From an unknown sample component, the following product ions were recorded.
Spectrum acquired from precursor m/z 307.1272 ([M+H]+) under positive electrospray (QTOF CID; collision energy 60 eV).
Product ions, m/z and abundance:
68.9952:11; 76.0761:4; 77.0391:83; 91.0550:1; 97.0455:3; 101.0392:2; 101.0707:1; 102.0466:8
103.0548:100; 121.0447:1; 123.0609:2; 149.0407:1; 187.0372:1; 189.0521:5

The [M+H]+ assignment implies a neutral mass of 307.1272 - 1.0073 = 306.1199 Da.
formula_candidates=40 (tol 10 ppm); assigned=C13H17F3N2O3; error=+2.6 ppm; rdbe=5
Consistent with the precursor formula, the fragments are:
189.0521 C9H8F3O+, loss of C4H10N2O2
103.0548 C8H7+, loss of C5H11F3N2O3
102.0466 C8H6+, loss of C5H12F3N2O3
77.0391 C6H5+, loss of C7H13F3N2O3; phenyl
68.9952 CF3+, loss of C12H18N2O3
Fragment-to-structure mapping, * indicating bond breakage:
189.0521 *C(C)c1ccc(OC(F)(F)F)cc1
103.0548 *c1ccc(C(*)C)cc1
102.0466 *c1ccc(C(*)C)cc1
77.0391 *c1ccc(*)cc1
Structure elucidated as C(=O)(NC(C)c1ccc(OC(F)(F)F)cc1)N(C)CCO; its formula is C13H17F3N2O3.
Record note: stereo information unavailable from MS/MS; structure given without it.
